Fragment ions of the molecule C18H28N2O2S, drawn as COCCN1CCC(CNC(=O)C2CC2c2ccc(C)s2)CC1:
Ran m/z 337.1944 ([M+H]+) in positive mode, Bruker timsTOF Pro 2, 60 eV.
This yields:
77.0389:152[C6H5+] 78.0464:51[C6H6+] 91.0548:119[C7H7+] 93.0704:91[C7H9+] 97.0113:272[C5H5S+] 98.0970:163[C6H12N+] 103.0549:482 121.0112:72[C7H5S+] 121.0660:115[C8H9O+] 122.0195:297[C7H6S+] 124.1132:55[C8H14N+] 131.0500:431 132.0575:442[C9H8O+] 135.0272:83[C8H7S+] 137.0428:657[C8H9S+] 147.0274:366[C9H7S+] 150.0143:999[C8H6OS+] 152.0109:57 156.1391:194[C9H18NO+] 165.0374:101[C9H9OS+]
Collision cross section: 186.6
